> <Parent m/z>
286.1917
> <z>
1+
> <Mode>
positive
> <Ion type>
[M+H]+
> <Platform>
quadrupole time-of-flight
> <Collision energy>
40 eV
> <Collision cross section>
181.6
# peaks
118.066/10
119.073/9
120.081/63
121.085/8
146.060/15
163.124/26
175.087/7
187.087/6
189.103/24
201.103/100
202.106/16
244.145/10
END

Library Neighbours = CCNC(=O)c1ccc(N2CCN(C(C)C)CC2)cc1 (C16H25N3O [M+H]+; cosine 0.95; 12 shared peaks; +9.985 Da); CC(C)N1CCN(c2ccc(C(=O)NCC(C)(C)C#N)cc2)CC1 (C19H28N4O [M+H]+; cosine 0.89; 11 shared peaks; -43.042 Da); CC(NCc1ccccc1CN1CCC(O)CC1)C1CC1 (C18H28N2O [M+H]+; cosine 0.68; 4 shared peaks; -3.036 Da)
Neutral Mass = 285.1841
Candidate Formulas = C17H23N3O (+1.1 ppm), C7H21F2N9O (+2.5 ppm), C14H24FN3O2 (-2.9 ppm), C7H24FN9S (-5.3 ppm), C11H25F2N3O3 (-6.9 ppm); 10 CHNOPSFCl formulas within 10 ppm
Formula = C17H23N3O
Smiles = C#CCNC(=O)c1ccc(N2CCN(C(C)C)CC2)cc1
